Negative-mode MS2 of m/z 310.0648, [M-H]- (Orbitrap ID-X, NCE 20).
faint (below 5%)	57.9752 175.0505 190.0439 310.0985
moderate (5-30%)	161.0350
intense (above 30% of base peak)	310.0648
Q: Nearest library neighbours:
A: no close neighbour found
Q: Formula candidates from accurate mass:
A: C16H13N3O2S (-2.5 ppm), C10H15ClF5NO2 (+3.0 ppm), C14H7F2N7 (-3.3 ppm), C10H18ClN3O4S (+4.6 ppm); 31 CHNOPSFCl formulas within 5 ppm
Q: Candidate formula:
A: C16H13N3O2S
Q: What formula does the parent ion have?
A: C16H12N3O2S-
Q: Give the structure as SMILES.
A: O=C(Nc1nnc(Cc2ccccc2)s1)c1ccccc1O
